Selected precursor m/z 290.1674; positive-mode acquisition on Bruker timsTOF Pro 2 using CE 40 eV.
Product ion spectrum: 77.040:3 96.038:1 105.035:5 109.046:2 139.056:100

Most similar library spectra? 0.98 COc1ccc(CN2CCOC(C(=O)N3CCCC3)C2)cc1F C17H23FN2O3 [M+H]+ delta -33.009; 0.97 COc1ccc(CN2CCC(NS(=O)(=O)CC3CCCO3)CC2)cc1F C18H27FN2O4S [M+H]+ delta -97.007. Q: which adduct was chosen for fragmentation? [M+H]+. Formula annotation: C16H20FN3O. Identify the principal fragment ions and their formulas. 139.056 C8H8FO+; 105.035 C7H5O+. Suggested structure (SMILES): COc1ccc(CN2CCCC2c2cnn(C)c2)cc1F.
